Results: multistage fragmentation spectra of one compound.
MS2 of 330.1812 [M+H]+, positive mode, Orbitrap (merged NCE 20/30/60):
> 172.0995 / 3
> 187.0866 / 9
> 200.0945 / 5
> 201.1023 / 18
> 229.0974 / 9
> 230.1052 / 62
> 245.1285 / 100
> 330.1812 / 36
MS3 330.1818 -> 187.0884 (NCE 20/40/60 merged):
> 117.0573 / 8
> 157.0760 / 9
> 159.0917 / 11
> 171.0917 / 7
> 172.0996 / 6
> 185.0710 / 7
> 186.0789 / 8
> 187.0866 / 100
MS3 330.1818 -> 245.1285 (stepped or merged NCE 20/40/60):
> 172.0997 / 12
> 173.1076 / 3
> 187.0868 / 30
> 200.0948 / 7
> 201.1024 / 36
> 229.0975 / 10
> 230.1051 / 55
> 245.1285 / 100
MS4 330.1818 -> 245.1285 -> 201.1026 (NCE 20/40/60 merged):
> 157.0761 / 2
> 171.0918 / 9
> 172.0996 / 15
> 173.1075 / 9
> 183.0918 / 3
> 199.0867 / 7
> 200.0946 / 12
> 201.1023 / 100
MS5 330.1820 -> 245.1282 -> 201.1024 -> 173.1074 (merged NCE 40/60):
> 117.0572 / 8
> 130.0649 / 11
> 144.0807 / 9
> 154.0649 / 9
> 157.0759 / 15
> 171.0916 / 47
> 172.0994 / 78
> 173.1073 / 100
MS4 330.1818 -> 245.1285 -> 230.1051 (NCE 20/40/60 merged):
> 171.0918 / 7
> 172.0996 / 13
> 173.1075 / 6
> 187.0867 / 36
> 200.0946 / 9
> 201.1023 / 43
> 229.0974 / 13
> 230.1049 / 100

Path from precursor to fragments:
C18H24N3O3+ -(C4H7NO)-> C14H17N2O2+ -(C2H4O)-> C12H13N2O+ -(CO)-> C11H13N2+
C18H24N3O3+ -(C4H7NO)-> C14H17N2O2+ -(CH3)-> C13H14N2O2+
Formula	C18H23N3O3
Name	N-isopropyl-6,8-dimethoxy-4-methyl-1,3-dihydro-2H-pyrrolo[3,4-c]quinoline-2-carboxamide
Smiles	COc1cc(OC)c2nc(C)c3c(c2c1)CN(C(=O)NC(C)C)C3
